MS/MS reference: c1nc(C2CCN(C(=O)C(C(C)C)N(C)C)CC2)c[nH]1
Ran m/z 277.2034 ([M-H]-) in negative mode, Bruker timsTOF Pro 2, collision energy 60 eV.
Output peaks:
- tall (above 30% of base peak): 93.0458 [C5H5N2-], 106.0528 [C6H6N2-], 121.0768 [C7H9N2-], 150.1035 [C8H12N3-]
- medium (5-30%): 119.0606 [C7H7N2-], 148.0877 [C8H10N3-]
- short (below 5%): 107.0619 [C6H7N2-], 219.1221 [C11H15N4O-]
Collision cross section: 174.5
